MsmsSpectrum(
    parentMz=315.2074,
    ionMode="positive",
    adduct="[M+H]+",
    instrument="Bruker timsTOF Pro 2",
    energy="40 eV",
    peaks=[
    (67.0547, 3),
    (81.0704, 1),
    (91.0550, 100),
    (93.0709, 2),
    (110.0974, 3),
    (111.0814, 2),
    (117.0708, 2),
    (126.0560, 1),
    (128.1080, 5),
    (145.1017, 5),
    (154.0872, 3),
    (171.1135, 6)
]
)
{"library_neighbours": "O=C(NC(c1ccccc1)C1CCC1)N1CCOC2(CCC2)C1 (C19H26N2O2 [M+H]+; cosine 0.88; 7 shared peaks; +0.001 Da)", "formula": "C19H26N2O2", "fragments": "171.1135 C8H15N2O2+; 154.0872 C8H12NO2+; 145.1017 C11H13+; 128.1080 C7H14NO+; 91.0550 C7H7+", "diagnostic_ions": "91.0550 = benzyl/tropylium", "groups": "urea; benzene ring; pyrrolidine", "smiles": "O=C(NC(c1ccccc1)C1CCC1)N1CCC2(CCOC2)C1"}
